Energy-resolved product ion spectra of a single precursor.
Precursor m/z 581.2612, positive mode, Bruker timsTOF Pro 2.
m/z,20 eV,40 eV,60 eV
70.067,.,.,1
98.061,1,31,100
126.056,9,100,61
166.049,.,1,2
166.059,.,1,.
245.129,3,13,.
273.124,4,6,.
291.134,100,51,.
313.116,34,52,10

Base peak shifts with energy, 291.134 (C15H19N2O4+) first, then 98.061 (C5H8NO+) at the top of the ramp.
Q: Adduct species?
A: [2M+H]+
Q: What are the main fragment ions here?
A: 291.134 C15H19N2O4+, 245.129 C14H17N2O2+, 126.056 C6H8NO2+, 98.061 C5H8NO+
Q: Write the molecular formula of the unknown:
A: C15H18N2O4
Q: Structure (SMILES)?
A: O=C(CN1CCCC1=O)NC(Cc1ccccc1)C(=O)O
